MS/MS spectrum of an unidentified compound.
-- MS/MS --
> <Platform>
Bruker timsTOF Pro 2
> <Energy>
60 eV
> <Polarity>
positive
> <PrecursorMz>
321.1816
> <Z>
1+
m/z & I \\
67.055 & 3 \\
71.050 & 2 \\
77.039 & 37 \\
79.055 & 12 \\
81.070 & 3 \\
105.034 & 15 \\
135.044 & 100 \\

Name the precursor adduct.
[M+H]+
Which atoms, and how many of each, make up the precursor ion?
C17H25N2O4+
List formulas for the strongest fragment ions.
135.044 C8H7O2+; 105.034 C7H5O+; 79.055 C6H7+; 77.039 C6H5+
Proposed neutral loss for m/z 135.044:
C9H18N2O2
Which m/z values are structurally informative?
135.044 = methylenedioxybenzyl or methoxybenzoyl; 77.039 = phenyl
What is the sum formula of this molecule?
C17H24N2O4
Count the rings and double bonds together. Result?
7
In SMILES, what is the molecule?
O=C(NCCCC1CCCCO1)NCc1ccc2c(c1)OCO2
Identify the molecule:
3-[(1,3-dioxaindan-5-yl)methyl]-1-[3-(oxan-2-yl)propyl]urea
